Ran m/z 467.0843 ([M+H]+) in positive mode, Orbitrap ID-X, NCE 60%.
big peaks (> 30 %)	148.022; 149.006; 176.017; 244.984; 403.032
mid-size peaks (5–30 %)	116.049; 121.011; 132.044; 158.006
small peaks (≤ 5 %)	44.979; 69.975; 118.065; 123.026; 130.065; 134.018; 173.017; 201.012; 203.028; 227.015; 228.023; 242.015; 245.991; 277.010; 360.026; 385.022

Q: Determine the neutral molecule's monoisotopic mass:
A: 466.0769
Q: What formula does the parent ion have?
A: C22H19N4O4S2+
Q: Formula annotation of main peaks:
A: 403.032 C20H11N4O2S2+, 360.026 C19H10N3OS2+, 203.028 C10H7N2OS+, 158.006 C9H4NS+
Q: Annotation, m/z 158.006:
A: C9H4NS+
Q: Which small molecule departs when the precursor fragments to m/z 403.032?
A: C2H8O2
Q: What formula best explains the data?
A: C22H18N4O4S2
Q: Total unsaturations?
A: 16
Q: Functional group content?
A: methoxy, carbamate, benzene ring, thiazole
Q: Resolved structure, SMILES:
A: COC(=O)Nc1sc(-c2nc(-c3ccccc3)c(NC(=O)OC)s2)nc1-c1ccccc1
